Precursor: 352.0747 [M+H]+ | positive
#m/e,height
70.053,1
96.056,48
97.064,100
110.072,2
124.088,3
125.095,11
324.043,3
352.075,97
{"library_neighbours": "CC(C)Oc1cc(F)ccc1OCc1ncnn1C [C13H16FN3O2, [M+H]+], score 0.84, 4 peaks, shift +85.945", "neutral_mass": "351.0665", "formula": "C13H13F4N3O2S", "rdbe": "7", "groups": "sulfonamide; benzene ring; pyrazole; trifluoromethyl; aryl fluoride", "smiles": "CCn1ncc(C)c1NS(=O)(=O)c1ccc(C(F)(F)F)cc1F", "instrument": "Bruker timsTOF Pro 2", "collision_energy": "stepped 20/40/60 eV", "ccs": "171.5"}
